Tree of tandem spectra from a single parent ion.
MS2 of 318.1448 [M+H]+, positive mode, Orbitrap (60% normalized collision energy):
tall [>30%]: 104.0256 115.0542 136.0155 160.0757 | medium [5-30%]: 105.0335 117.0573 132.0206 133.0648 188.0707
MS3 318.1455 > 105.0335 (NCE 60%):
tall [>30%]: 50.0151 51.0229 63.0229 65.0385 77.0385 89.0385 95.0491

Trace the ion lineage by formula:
C16H20N3O4+ -(C9H15N3O3)-> C7H5O+
formula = C16H19N3O4
smiles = O=C(N)C1CN(C(=O)c2ccc(C(=O)NC3CC3)cc2)CCO1
